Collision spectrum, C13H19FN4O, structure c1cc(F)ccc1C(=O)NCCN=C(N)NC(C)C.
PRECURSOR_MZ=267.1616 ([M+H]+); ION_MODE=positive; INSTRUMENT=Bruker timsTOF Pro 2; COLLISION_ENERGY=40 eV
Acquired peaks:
166.0666 (65) "C9H9FNO+"; 123.0247 (100) "C7H4FO+"; 95.0301 (13) "C6H4F+"
Collision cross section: 166.1
